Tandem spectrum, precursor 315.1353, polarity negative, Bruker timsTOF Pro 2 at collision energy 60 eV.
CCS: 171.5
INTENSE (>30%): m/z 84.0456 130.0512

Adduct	[M-H]-
Neutral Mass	316.1423
Candidate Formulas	C17H20N2O4 (+0.9 ppm), C20H19F3 (-4.1 ppm), C18H21FN2S (+5.2 ppm), C8H25N6O3PS (-6.5 ppm), C9H21FN4O7 (+10.0 ppm); 47 CHNOPSFCl formulas within 10 ppm
Formula	C17H20N2O4
Smiles	Cc1ccc2[nH]cc(CCC(=O)N3CCOC(C(=O)O)C3)c2c1
Name	4-[3-(5-methyl-1H-indol-3-yl)propanoyl]morpholine-2-carboxylic acid
